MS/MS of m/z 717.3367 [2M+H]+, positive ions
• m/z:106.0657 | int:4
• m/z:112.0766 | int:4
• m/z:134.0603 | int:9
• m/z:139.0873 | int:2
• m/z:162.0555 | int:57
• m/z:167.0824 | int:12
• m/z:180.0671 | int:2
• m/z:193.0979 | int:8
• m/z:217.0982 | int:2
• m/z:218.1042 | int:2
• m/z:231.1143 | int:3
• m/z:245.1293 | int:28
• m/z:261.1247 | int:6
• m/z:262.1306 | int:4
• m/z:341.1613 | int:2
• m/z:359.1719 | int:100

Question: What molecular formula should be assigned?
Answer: C18H22N4O4
Question: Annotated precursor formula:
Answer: C36H45N8O8+
Question: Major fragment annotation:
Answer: 359.1719 C18H23N4O4+, 261.1247 C14H17N2O3+, 245.1293 C14H17N2O2+, 193.0979 C10H13N2O2+, 167.0824 C8H11N2O2+, 162.0555 C9H8NO2+, 134.0603 C8H8NO+, 106.0657 C7H8N+
Question: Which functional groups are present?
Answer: amide; pyridine; pyrazole
Question: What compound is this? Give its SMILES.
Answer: CN(C(=O)c1cc(C2CC2)[nH]c(=O)c1)C1COCC1Oc1cnn(C)c1
Question: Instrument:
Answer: Bruker timsTOF Pro 2
Question: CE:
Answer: 60 eV
Question: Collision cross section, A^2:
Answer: 262.6
